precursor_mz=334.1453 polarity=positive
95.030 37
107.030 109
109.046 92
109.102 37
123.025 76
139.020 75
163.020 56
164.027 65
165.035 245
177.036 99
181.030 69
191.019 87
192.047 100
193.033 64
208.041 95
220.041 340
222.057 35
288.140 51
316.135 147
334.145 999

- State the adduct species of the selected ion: [M+H]+
- Elemental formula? C18H20FNO4
- Elemental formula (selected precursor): C18H21FNO4+
- Fragment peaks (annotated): 316.135 C18H19FNO3+; 220.041 C11H7FNO3+; 208.041 C10H7FNO3+; 192.047 C10H7FNO2+; 165.035 C9H6FO2+
- Which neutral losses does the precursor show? H2O (water) to 316.135
- Class-specific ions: 109.046 = fluorobenzyl
- Elucidated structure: CC1(C)CCCC1(O)CNC(=O)c1cc(=O)c2ccc(F)cc2o1
- Instrument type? Bruker timsTOF Pro 2
- Collision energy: stepped 20/40/60 eV
- CCS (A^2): 183.7
